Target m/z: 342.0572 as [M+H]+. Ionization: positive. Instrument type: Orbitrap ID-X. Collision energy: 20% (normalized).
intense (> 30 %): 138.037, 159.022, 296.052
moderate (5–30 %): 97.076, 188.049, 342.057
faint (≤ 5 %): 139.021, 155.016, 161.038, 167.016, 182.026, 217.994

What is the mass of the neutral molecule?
341.0504
Which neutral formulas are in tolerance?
C13H15N3O4S2 (-1.4 ppm), C9H15ClF3NO7 (+3.0 ppm), C19H10F3NS (+3.9 ppm), C10H16FN3O5S2 (-4.7 ppm); 52 CHNOPSFCl formulas within 5 ppm
Molecular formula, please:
C13H15N3O4S2
Product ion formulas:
296.052 C12H14N3O2S2+; 188.049 C6H10N3O2S+; 159.022 C5H7N2O2S+; 138.037 C7H8NS+; 97.076 C5H9N2+
Groups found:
carboxylic acid; sulfonamide; thiophene; pyrazole
Assigned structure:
S(=O)(=O)(c1cnn(C)c1C)N1CCc2sccc2C1C(=O)O
